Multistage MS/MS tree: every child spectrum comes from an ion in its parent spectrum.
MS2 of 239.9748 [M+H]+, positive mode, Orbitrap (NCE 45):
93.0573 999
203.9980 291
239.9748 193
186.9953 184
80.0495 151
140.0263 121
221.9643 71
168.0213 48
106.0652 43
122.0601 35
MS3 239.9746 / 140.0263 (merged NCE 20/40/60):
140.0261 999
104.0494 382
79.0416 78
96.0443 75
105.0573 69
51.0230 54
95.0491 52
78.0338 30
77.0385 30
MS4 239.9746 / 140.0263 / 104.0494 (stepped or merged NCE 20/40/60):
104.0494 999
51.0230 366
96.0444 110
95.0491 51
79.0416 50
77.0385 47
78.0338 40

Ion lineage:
C8H9Cl3NO+, minus CH2Cl2O gives C7H7ClN+, minus ClH gives C7H6N+
Composition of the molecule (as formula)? C8H8Cl3NO. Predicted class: Organoheterocyclic compounds > Pyridines and derivatives. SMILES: OC(Cc1ccncc1)C(Cl)(Cl)Cl. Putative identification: PETCM.
